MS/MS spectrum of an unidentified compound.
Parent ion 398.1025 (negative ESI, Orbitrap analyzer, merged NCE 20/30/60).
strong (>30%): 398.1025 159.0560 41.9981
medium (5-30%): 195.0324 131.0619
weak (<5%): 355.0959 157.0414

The [M-H]- assignment implies a neutral mass of 398.1025 + 1.0073 = 399.1098 Da.
Taking C19H18ClN5O3 from the 83 candidates at 5 ppm (-0.1 ppm error, RDBE 13).
Major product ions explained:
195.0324 C9H8ClN2O-, loss of C10H9N3O2
159.0560 C9H7N2O-, loss of C10H10ClN3O2
157.0414 C9H5N2O-, loss of C10H12ClN3O2
131.0619 C8H7N2-, loss of C11H10ClN3O3
41.9981 CNO-, loss of C18H17ClN4O2; cyanate
Cleavage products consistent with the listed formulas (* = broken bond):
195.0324 *c1cc(N2CCNC2=O)ccc1Cl
159.0560 *c1ccc2c(c1)CCN2C(N)=O
131.0619 *Nc1ccc2c(c1)CCN2*
Structure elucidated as NC(=O)N1CCc2cc(NC(=O)c3cc(N4CCNC4=O)ccc3Cl)ccc21; its formula is C19H18ClN5O3.
